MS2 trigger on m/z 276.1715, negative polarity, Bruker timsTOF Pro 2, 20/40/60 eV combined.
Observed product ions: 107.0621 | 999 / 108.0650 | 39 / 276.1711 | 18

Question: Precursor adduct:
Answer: [M-H]-
Question: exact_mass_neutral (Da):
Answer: 277.1790
Question: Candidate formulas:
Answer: C15H23N3O2 (-0.9 ppm), C10H24ClN7 (+2.2 ppm), C8H23N9S (-3.4 ppm), C13H28NO3P (-6.9 ppm); 9 CHNOPSFCl formulas within 10 ppm
Question: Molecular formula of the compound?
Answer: C15H23N3O2
Question: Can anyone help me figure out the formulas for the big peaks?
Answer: 107.0621 C6H7N2-
Question: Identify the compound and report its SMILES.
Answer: Cc1ccc(NC(=O)NCC2CCOC2C(C)C)cn1
